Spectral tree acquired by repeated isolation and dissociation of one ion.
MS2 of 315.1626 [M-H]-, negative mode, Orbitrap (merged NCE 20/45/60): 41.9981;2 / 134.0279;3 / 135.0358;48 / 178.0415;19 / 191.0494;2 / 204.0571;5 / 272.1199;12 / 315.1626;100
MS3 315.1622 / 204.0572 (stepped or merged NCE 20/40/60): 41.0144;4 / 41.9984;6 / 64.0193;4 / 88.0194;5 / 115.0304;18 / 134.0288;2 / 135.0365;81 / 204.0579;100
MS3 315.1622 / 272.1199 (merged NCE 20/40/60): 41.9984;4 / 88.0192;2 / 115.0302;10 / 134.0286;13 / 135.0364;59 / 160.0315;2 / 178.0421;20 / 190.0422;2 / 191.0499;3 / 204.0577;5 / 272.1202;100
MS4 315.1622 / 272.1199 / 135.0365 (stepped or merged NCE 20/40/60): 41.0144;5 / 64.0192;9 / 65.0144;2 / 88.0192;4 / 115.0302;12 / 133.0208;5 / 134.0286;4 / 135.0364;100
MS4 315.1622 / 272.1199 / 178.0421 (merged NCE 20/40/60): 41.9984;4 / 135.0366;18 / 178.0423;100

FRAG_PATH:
C17H20FN4O-, minus C2H5N gives C15H15FN3O-, minus C8H11NO gives C7H4FN2-
C17H20FN4O-, minus C2H5N gives C15H15FN3O-, minus C7H10 gives C8H5FN3O-
Formula	C17H21FN4O
Smiles	C1CN(C)CCC12CCCN2C(=O)c1cc(F)cc2[nH]cnc12
